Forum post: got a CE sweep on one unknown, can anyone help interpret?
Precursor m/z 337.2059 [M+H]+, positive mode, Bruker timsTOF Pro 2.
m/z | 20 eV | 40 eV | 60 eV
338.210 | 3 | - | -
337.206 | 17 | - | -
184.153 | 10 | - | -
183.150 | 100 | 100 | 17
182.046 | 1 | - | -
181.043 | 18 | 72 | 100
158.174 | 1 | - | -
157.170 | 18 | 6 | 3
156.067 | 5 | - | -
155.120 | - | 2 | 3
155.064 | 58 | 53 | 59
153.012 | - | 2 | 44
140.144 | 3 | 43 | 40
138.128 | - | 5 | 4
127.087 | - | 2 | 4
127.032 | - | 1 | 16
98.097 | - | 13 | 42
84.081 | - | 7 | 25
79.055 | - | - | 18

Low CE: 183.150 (C10H19N2O+) most intense. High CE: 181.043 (C8H9N2OS+) most intense.
- Molecular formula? C17H28N4OS
- Structure, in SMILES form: CCCCN1CCC(NC(=O)Nc2nc3c(s2)CCCC3)CC1
- Name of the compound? 1-(1-butylpiperidin-4-yl)-3-(4,5,6,7-tetrahydro-1,3-benzothiazol-2-yl)urea
